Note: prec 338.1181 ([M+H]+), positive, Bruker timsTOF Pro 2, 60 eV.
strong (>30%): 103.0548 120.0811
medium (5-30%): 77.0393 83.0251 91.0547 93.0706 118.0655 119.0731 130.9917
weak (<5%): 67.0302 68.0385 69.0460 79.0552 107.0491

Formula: C15H19N3O4S
Smiles: CC(C)n1cc(S(=O)(=O)NC(Cc2ccccc2)C(=O)O)cn1
